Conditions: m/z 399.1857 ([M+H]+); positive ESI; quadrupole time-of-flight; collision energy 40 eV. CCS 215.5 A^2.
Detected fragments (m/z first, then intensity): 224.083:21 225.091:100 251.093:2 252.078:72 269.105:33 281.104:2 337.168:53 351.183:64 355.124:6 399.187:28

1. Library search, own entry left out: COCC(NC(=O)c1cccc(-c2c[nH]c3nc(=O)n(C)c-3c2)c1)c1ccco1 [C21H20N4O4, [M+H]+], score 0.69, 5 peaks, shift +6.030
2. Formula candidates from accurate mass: C17H29ClF2N2O4 (+0.1 ppm), C21H26N4O2S (+2.0 ppm), C19H28FN2O4P (+3.4 ppm), C23H27ClN2O2 (+5.8 ppm); 102 CHNOPSFCl formulas within 10 ppm
3. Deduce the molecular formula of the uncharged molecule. C21H26N4O2S
4. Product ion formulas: 351.183 C20H23N4O2+, 337.168 C19H21N4O2+, 269.105 C14H13N4O2+, 252.078 C14H10N3O2+, 224.083 C13H10N3O+
5. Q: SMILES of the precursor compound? CCC(CC)(CNC(=O)c1cccc(-c2c[nH]c3nc(=O)n(C)c-3c2)c1)SC
6. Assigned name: N-[2-ethyl-2-(methylsulfanyl)butyl]-3-{1-methyl-2-oxo-1H,2H,4H-imidazo[4,5-b]pyridin-6-yl}benzamide
